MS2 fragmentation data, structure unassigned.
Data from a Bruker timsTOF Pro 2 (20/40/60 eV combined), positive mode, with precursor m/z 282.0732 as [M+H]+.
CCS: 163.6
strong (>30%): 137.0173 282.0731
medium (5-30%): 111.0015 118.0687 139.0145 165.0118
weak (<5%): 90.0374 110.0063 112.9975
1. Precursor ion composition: C12H16N3OS2+
2. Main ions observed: 165.0118 C7H5N2OS+; 137.0173 C6H5N2S+; 118.0687 C5H12NS+
3. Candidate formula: C12H15N3OS2
4. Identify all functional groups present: amide; thioether; imidazole; thiazole
5. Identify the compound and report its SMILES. O=C(Cc1cn2ccsc2n1)N1CCCSCC1
6. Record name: 2-{imidazo[2,1-b][1,3]thiazol-6-yl}-1-(1,4-thiazepan-4-yl)ethan-1-one
